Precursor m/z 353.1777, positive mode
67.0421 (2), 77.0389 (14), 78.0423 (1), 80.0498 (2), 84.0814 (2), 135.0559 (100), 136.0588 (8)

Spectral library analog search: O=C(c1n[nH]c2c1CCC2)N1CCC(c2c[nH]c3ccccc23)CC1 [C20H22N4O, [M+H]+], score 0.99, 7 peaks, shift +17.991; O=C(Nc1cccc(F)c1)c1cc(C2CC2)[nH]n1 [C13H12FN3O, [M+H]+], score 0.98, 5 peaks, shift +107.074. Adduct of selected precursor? [M+H]+. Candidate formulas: C20H21FN4O (+1.4 ppm), C14H25F5O4 (+8.9 ppm), C20H26F2OS (+9.0 ppm); 52 CHNOPSFCl formulas within 10 ppm. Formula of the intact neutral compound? C20H21FN4O. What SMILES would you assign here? O=C(c1n[nH]c2c1CCC2)N1CCC(c2c[nH]c3ccc(F)cc23)CC1. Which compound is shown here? 3-(1-{1H,4H,5H,6H-cyclopenta[c]pyrazole-3-carbonyl}piperidin-4-yl)-5-fluoro-1H-indole. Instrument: Bruker timsTOF Pro 2. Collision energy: 60 eV. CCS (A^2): 188.3.
